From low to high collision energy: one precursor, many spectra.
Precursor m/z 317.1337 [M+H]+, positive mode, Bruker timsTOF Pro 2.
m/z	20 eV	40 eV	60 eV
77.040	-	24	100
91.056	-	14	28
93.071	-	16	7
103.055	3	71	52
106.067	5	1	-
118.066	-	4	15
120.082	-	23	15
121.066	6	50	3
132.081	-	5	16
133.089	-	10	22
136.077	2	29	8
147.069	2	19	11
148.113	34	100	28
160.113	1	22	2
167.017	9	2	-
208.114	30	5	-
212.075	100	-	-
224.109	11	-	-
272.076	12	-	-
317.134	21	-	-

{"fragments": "272.076 C12H15FNO3S+; 208.114 C12H15FNO+; 133.089 C6H12FNO+; 132.081 C6H11FNO+; 120.082 C5H11FNO+; 118.066 C5H9FNO+; 103.055 C5H8FO+; 91.056 C4H8FO+", "formula": "C14H21FN2O3S", "smiles": "CC(NC(=O)C(C)(C)F)c1ccc(S(=O)(=O)N(C)C)cc1"}
